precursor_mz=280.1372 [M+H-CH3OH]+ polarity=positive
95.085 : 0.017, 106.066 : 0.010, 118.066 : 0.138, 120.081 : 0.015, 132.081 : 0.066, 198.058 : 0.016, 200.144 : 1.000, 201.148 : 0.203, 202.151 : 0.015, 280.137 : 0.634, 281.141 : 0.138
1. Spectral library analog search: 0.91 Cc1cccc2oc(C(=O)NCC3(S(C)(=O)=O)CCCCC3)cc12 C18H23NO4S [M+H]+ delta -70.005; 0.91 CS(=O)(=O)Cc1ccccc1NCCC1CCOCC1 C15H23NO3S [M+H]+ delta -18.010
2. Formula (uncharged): C16H25NO3S
3. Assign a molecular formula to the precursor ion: C15H22NO2S+
4. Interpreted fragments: 200.144 C14H18N+, 132.081 C9H10N+, 118.066 C8H8N+
5. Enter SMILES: C1CCCC1C(CNc1ccccc1CS(C)(=O)=O)OC
6. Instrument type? Bruker timsTOF Pro 2
7. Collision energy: 20 eV
8. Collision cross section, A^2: 165.7
